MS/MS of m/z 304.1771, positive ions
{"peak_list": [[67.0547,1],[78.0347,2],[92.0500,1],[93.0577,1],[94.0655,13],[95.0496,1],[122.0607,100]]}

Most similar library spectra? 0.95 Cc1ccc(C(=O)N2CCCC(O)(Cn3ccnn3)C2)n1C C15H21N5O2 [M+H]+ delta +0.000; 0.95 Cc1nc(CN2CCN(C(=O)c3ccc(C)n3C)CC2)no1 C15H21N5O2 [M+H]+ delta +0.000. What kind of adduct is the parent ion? [M+H]+. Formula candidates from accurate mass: C15H21N5O2 (+1.0 ppm), C12H22FN5O3 (-2.8 ppm), C12H25ClF3N3 (+3.0 ppm), C13H26N3O3P (-4.5 ppm), C14H26ClN3O2 (-5.1 ppm); 14 CHNOPSFCl formulas within 10 ppm. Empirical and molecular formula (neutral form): C15H21N5O2. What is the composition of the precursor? C15H22N5O2+. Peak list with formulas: 122.0607 C7H8NO+; 94.0655 C6H8N+. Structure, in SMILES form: CCn1cnnc1C1CN(Cc2ccc(OC)nc2)CCO1. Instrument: Bruker timsTOF Pro 2. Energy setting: 40 eV. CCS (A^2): 171.3.
